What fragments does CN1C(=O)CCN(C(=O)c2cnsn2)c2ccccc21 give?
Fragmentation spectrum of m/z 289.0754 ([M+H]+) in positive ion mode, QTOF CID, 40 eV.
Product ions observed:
85.970/65;
112.981/360 (C3HN2OS+);
122.084/123 (C7H10N2+);
133.077/999 (C8H9N2+);
149.072/131 (C8H9N2O+);
158.072/728;
159.093/213 (C10H11N2+);
161.072/157 (C9H9N2O+);
190.044/410 (C9H8N3S+);
217.055/929 (C10H9N4S+);
219.051/57;
235.065/55 (C10H11N4OS+)
